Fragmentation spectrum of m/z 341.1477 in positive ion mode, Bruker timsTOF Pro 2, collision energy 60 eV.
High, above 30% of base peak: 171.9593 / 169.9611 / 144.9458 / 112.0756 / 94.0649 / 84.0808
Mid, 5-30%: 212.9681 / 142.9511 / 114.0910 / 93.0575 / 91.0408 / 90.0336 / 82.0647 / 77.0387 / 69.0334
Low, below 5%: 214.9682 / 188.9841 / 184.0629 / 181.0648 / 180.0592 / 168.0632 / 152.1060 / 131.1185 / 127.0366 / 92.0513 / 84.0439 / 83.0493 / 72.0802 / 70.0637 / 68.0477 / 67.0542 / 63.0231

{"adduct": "[M+H]+", "formula": "C17H19F3N2O2", "smiles": "O=C(Nc1ccccc1C(F)(F)F)C1CCN(C(=O)C2CC2)CC1"}
